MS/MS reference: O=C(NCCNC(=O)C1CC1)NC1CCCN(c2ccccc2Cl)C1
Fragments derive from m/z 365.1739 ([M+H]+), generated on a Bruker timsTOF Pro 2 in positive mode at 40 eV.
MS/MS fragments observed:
M/Z:
112.0765 138.0111 140.0268 166.0427 194.0737 237.0800
INTENSITY:
21 4 2 7 100 38
assignment:
[C6H10NO+] [C7H5ClN+] [C7H7ClN+] [C9H9ClN+] [C11H13ClN+] [C12H14ClN2O+]
Ion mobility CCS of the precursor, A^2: 187.7
